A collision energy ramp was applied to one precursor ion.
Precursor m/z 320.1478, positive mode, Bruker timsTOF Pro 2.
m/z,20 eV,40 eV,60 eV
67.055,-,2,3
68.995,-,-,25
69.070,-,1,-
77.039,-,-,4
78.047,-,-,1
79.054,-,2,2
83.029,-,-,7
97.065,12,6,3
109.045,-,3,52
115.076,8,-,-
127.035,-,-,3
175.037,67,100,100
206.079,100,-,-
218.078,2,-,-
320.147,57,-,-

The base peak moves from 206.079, C9H11F3NO+, at the lowest energy to 175.037, C8H6F3O+, at the highest.
Which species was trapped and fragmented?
[M+H]+
Fragmentation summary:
206.079 C9H11F3NO+, 175.037 C8H6F3O+, 97.065 C6H9O+, 68.995 CF3+
Which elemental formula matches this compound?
C15H20F3NO3
Proposed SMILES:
CN(Cc1ccc(OC(F)(F)F)cc1)C1(CO)CCOCC1
